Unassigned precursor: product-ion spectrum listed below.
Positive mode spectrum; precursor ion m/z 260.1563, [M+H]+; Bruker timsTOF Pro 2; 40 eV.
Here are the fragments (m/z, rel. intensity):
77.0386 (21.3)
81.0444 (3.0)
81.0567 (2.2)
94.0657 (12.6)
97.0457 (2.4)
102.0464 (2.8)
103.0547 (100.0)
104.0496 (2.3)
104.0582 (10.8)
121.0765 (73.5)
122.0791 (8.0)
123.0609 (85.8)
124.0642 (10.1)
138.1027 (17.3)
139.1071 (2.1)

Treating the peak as [M+H]+ leaves a neutral of 260.1563 - 1.0073 = 259.1490 Da.
Formula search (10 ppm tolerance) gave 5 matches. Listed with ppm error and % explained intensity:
C15H18FN3 +2.1 ppm, 91%
C12H19F2N3O -2.3 ppm, 67%
C10H21N5OS +9.0 ppm, 43%
Note: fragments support C15H18FN3 best. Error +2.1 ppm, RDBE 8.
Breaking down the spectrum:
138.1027 C7H12N3+, loss of C8H7F
123.0609 C8H8F+, loss of C7H11N3
121.0765 C7H9N2+, loss of C8H10FN
103.0547 C8H7+, loss of C7H12FN3
94.0657 C6H8N+, loss of C9H11FN2
81.0444 C4H5N2+, loss of C11H14FN
77.0386 C6H5+, loss of C9H14FN3; phenyl
Substructures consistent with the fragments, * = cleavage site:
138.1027 *NC1CCc2[nH]ncc2C1
123.0609 *C(C)c1cccc(F)c1
121.0765 *C1CCc2[nH]ncc2C1
103.0547 *c1cccc(C(*)C)c1
Identified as c12[nH]ncc1CC(NC(C)c1cccc(F)c1)CC2 (molecular formula C15H18FN3).
